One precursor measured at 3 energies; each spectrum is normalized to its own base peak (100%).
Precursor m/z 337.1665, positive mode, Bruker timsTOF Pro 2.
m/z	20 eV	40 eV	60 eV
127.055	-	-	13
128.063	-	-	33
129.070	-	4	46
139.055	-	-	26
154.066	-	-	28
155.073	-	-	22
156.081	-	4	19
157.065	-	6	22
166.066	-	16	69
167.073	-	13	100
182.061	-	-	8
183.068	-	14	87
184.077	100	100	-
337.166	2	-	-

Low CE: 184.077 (C12H10NO+) most intense. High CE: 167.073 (C12H9N+) most intense.
Adduct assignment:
[M+H]+
Chemical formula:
C19H20N4O2
Suggested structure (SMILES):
Cc1noc(C2CCN(C(=O)c3c[nH]cc3Cc3ccccc3)C2)n1
So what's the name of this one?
5-[1-(4-benzyl-1H-pyrrole-3-carbonyl)pyrrolidin-3-yl]-3-methyl-1,2,4-oxadiazole
